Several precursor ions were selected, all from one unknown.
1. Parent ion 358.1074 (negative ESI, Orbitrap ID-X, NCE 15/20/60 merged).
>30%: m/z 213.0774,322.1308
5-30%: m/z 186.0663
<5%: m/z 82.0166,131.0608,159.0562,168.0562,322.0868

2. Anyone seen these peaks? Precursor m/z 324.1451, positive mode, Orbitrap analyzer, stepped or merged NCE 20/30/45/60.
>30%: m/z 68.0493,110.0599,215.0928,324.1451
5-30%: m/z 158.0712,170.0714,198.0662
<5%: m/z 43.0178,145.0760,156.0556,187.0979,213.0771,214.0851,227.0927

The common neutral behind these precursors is 323.1380 from 358.1074 as [M+Cl]-, 323.1378 from 324.1451 as [M+H]+.
What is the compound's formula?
C17H17N5O2
Which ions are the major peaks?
from the [M+Cl]- precursor, 322.1308 C17H16N5O2-; 213.0774 C11H9N4O-; 186.0663 C10H8N3O-; 168.0562 C10H6N3-; 131.0608 C8H7N2-
Inferred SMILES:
Cc1noc(C)c1CN1CC(O)=C(c2nc3ccccc3[nH]2)C1=N
